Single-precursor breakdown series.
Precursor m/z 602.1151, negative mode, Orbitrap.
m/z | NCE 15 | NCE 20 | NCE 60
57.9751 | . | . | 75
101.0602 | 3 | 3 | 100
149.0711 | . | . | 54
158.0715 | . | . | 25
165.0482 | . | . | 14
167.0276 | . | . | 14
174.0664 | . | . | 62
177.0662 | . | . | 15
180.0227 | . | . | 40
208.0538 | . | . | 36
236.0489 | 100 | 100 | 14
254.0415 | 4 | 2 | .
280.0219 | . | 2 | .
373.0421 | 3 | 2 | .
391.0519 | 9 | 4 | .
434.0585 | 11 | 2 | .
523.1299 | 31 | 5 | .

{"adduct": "[M+Cl]-", "fragments": "101.0602 C5H9O2-; 57.9751 CNS-", "formula": "C23H29N5O8S2", "smiles": "CCC=C(C(=O)NC1C(=O)N2C(C(=O)OCOC(=O)C(C)(C)C)=C(COC(N)=O)CSC12)c1csc(N)n1", "name": "Cefcapene pivoxil"}
